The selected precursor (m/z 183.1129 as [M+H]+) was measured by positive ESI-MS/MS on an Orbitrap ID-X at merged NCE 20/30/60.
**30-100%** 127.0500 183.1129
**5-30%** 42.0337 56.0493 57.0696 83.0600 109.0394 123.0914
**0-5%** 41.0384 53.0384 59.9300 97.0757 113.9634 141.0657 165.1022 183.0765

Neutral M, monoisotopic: 182.1055. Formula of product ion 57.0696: C4H9+. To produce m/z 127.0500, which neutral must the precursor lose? C4H8. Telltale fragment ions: 57.0696 = butyl cation. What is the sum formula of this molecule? C9H14N2O2. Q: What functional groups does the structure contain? carboxylic acid, pyrazole. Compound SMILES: CCC(C)n1ncc(C(=O)O)c1C.
